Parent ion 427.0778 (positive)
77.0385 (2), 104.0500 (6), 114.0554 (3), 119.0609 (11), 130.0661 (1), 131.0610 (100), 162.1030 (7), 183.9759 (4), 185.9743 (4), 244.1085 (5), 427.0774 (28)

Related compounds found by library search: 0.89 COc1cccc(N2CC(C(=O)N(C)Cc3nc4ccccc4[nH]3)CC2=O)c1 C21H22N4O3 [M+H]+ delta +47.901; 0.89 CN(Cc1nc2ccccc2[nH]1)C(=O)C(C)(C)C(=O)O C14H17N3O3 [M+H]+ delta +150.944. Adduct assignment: [M+H]+. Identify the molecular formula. C20H19BrN4O2. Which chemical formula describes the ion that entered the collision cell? C20H20BrN4O2+. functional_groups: amide; lactam; benzene ring; imidazole; aryl bromide. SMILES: CN(Cc1nc2ccccc2[nH]1)C(=O)C1CC(=O)N(c2cccc(Br)c2)C1. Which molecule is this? N-[(1H-1,3-benzodiazol-2-yl)methyl]-1-(3-bromophenyl)-N-methyl-5-oxopyrrolidine-3-carboxamide. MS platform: Bruker timsTOF Pro 2. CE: 20/40/60 eV combined. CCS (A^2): 182.6.
